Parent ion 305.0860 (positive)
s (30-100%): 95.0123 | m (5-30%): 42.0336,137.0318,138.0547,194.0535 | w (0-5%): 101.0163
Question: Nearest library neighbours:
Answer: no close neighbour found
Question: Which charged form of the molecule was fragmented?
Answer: [M+H]+
Question: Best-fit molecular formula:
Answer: C11H11F3N4O3
Question: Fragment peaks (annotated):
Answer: 194.0535 C6H7F3N3O+; 138.0547 C7H8NO2+; 95.0123 C5H3O2+
Question: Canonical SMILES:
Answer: Cn1c(C(F)(F)F)nn(CCNC(=O)c2ccco2)c1=O
Question: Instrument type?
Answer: Orbitrap ID-X
Question: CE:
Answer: NCE 60%
